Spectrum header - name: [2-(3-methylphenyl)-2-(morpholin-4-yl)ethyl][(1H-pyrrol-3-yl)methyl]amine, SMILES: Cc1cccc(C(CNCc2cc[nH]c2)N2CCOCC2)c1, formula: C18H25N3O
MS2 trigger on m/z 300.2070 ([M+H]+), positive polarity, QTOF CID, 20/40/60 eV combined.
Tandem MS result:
(184.113 100) = C13H14N+,(80.050 70) = C5H6N+,(134.097 62) = C9H12N+,(221.166 32) = C13H21N2O+,(213.140 31) = C14H17N2+,(204.140 30) = C13H18NO+,(196.113 19) = C14H14N+,(117.071 12) = C9H9+,(169.089 10) = C12H11N+,(168.083 9) = C12H10N+,(119.074 8) = C8H9N+,(115.055 8) = C9H7+,(105.071 7) = C8H9+,(91.055 7) = C7H7+,(88.077 6) = C4H10NO+,(170.097 5) = C12H12N+,(167.087 4),(118.068 4) = C8H8N+,(300.208 4) = C18H26N3O+,(182.097 3) = C13H12N+
CCS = 171.4
